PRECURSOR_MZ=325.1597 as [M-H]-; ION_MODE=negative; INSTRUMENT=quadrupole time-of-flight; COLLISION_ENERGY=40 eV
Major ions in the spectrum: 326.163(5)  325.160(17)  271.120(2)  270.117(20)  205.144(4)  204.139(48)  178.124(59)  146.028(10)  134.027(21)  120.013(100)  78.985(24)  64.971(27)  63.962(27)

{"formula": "C16H26N2O3S", "groups": "amide; sulfonamide", "smiles": "O=C(NCCS(=O)(=O)NC1CC1)C12CC3CC(CC(C3)C1)C2"}
